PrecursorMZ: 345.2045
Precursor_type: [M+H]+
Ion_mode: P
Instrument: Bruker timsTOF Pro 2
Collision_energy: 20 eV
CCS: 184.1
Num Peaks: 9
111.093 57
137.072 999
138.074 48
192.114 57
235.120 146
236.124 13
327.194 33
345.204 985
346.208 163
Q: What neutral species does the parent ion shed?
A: H2O (water) to 327.194
Q: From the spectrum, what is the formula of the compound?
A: C17H24N6O2
Q: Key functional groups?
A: amide, pyrazole
Q: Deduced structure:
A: Cc1nn(C)c(C)c1C(=O)NCC1CCC(c2nc(C3CC3)n[nH]2)O1
